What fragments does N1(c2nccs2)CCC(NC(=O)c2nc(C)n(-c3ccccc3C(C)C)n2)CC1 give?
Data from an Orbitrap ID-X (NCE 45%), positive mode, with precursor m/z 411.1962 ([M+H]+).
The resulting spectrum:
tall: 167.064 [C8H11N2S+], 113.017 [C4H5N2S+] | medium: 246.124, 139.032 [C6H7N2S+] | short: 210.070 [C9H12N3OS+], 155.064 [C7H11N2S+]
